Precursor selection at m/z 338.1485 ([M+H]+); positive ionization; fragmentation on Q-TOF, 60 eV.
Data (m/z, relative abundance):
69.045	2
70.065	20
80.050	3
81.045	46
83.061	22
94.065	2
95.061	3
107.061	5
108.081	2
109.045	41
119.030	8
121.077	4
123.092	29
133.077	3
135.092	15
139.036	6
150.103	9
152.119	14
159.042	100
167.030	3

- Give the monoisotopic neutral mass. 337.1402
- Precursor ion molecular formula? C17H19F3N3O+
- MS2 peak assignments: 159.042 C8H6F3+, 152.119 C8H14N3+, 135.092 C8H11N2+, 123.092 C7H11N2+, 109.045 C7H6F+, 83.061 C4H7N2+, 81.045 C4H5N2+, 70.065 C4H8N+
- Formula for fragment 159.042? C8H6F3+
- Which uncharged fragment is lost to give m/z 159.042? C9H13N3O
- What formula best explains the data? C17H18F3N3O
- Calculate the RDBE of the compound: 9
- Detected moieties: amide; benzene ring; piperidine; pyrazole; trifluoromethyl
- Predicted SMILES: O=C(Cc1ccc(C(F)(F)F)cc1)N1CCCC(c2ccn[nH]2)C1
